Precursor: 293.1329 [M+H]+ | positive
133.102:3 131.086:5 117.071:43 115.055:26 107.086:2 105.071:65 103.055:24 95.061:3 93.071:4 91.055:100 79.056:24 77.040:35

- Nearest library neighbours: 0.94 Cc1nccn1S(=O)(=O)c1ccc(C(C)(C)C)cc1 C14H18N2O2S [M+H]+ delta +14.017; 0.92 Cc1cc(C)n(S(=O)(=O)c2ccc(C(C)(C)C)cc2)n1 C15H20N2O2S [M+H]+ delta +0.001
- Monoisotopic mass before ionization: 292.1245
- Elemental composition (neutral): C15H20N2O2S
- Product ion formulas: 131.086 C10H11+, 117.071 C9H9+, 115.055 C9H7+, 79.056 C6H7+, 77.040 C6H5+
- Do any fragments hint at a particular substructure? 77.040 = phenyl
- Annotated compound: 1-(4-tert-butylbenzenesulfonyl)-2-ethyl-1H-imidazole
- Elucidated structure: CCc1nccn1S(=O)(=O)c1ccc(C(C)(C)C)cc1
- Instrument: Bruker timsTOF Pro 2
- CE: 60 eV
- Collision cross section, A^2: 170.1
